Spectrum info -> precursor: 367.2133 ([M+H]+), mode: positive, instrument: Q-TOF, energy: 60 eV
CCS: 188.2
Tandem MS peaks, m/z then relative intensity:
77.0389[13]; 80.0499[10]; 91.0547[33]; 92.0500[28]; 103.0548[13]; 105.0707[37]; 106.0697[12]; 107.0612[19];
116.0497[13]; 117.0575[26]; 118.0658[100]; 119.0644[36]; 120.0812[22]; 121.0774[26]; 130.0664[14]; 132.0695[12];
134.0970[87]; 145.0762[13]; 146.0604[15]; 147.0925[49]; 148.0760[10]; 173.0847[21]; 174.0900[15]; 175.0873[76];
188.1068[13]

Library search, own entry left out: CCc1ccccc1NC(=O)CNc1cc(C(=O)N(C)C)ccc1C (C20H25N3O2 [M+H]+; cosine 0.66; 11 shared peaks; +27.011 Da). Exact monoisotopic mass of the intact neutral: 366.2056. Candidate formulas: C14H26N10S (-0.7 ppm), C21H26N4O2 (+1.2 ppm), C17H32ClFN2O3 (-6.9 ppm); 42 CHNOPSFCl formulas within 10 ppm. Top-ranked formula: C21H26N4O2. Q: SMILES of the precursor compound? c1(C)cc(CN(C)C)cc(NC(=O)C2CC(=O)N(C)C2c2cccnc2)c1.
